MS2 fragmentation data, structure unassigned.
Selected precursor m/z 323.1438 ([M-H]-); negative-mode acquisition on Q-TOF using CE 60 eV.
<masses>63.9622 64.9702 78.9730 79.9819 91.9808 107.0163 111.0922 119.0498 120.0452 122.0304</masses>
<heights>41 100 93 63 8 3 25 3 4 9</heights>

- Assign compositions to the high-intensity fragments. 111.0922 C6H11N2-; 79.9819 H2NO2S-; 78.9730 HNO2S-; 64.9702 HO2S-; 63.9622 O2S-
- Suggest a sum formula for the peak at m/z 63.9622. O2S-
- What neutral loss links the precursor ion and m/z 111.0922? C10H12O3S
- So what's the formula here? C16H24N2O3S
- In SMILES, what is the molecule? C1(CNS(=O)(=O)CCC)CCN(C(=O)c2ccccc2)CC1
